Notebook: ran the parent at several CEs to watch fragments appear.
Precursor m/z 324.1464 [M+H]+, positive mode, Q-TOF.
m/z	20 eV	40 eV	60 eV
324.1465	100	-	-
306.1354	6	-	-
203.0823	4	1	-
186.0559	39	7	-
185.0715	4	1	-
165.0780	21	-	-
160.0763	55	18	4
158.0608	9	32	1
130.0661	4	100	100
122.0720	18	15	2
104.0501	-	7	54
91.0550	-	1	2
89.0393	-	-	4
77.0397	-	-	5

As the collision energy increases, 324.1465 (C17H18N5O2+) gives way to 130.0661 (C9H8N+) as the dominant ion.
FRAGMENTS: 186.0559 C11H8NO2+, 165.0780 C7H9N4O+, 160.0763 C10H10NO+, 158.0608 C10H8NO+, 130.0661 C9H8N+, 122.0720 C6H8N3+
FORMULA: C17H17N5O2
SMILES: Cc1nc(-c2ccccc2)oc1C(=O)NCc1nc(C2CC2)n[nH]1
